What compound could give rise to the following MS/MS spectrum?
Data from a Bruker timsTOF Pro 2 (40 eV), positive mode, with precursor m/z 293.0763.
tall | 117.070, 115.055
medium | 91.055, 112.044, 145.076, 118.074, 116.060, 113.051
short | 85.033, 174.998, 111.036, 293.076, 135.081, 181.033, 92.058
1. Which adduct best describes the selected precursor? [M+H]+
2. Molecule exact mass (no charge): 292.0682
3. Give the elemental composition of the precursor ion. C14H14FN2O2S+
4. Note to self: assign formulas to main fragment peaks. 174.998 C5H4FN2O2S+, 117.070 C9H9+, 115.055 C9H7+, 113.051 C5H6FN2+, 111.036 C5H4FN2+, 91.055 C7H7+
5. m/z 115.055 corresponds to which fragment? C9H7+
6. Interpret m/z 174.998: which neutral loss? C9H10
7. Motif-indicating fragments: 91.055 = benzyl/tropylium
8. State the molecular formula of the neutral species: C14H13FN2O2S
9. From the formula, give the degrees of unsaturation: 9
10. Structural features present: aniline nitrogen; sulfonamide; benzene ring; pyridine; aryl fluoride
11. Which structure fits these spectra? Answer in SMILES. O=S(=O)(Nc1ccncc1F)c1ccc2c(c1)CCC2
12. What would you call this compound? N-(3-fluoropyridin-4-yl)-2,3-dihydro-1H-indene-5-sulfonamide
